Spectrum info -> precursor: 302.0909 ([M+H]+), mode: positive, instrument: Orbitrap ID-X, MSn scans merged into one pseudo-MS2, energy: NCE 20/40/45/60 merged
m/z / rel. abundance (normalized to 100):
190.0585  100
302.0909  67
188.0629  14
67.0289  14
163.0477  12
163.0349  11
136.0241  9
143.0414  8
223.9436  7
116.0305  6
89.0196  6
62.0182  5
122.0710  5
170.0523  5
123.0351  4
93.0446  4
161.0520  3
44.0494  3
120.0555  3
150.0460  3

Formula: C13H11F4N3O
Smiles: FC(F)(F)c1cc(NCCOc2ccc(F)cc2)ncn1
